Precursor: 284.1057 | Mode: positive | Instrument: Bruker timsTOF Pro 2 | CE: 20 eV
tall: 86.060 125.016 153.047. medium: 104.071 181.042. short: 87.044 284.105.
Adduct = [M+H]+
Formula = C14H18ClNO3
Name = 4-{2-[(3-chlorophenyl)methyl]propanamido}butanoic acid
Smiles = CC(Cc1cccc(Cl)c1)C(=O)NCCCC(=O)O
